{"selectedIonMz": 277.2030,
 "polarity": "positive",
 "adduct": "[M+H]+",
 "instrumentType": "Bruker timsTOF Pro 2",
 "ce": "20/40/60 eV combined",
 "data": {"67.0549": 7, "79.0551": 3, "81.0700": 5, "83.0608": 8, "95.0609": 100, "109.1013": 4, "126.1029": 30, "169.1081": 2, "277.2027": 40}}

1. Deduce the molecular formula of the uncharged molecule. C15H24N4O
2. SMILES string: n1c(CN(C)C(=O)NC(C2CCC2)C2CC2)ccn1C
3. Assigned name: 3-[cyclobutyl(cyclopropyl)methyl]-1-methyl-1-[(1-methyl-1H-pyrazol-3-yl)methyl]urea
